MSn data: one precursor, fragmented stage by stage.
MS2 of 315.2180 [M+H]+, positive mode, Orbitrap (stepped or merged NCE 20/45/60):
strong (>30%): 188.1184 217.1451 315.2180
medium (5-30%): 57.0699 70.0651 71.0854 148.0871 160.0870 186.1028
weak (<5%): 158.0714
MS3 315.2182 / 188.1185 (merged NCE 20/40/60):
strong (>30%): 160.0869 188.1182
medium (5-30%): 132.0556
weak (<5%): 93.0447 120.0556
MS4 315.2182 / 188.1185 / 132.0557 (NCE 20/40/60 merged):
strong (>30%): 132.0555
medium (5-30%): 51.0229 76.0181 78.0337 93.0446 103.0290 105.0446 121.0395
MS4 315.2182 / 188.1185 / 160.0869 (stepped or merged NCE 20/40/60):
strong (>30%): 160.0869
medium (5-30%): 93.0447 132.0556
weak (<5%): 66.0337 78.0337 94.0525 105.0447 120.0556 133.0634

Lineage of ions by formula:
C18H27N4O+, minus C7H13NO gives C11H14N3+, minus C4H8 gives C7H6N3+
C18H27N4O+, minus C7H13NO gives C11H14N3+, minus C2H4 gives C9H10N3+
Question: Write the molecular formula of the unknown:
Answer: C18H26N4O
Question: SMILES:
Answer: CCn1c(C2CCN(C(=O)CC(C)(C)C)C2)nc2cccnc21
Question: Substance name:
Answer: 1-(3-{3-ETHYL-3H-IMIDAZO[4,5-B]PYRIDIN-2-YL}PYRROLIDIN-1-YL)-3,3-DIMETHYLBUTAN-1-ONE
